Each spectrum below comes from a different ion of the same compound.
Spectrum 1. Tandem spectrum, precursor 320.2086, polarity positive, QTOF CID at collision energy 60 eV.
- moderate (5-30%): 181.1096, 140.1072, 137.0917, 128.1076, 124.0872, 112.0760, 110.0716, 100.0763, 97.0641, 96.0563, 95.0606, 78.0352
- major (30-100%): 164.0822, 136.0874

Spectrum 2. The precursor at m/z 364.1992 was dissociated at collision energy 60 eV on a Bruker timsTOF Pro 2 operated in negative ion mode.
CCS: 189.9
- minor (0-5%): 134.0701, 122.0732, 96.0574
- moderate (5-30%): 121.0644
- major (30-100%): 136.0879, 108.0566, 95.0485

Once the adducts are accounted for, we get 319.2013 from 320.2086 as [M+H]+, 319.2010 from 364.1992 as [M+HCOO]-.
Question: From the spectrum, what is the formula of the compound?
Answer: C16H25N5O2
Question: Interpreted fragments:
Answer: from the [M+H]+ precursor, 164.0822 C8H10N3O+; 136.0874 C7H10N3+; 124.0872 C6H10N3+; 112.0760 C6H10NO+; 97.0641 C6H9O+
Question: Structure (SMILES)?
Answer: Cc1nnc2n1CC(C(=O)NCC1(N3CCOCC3)CC1)CC2
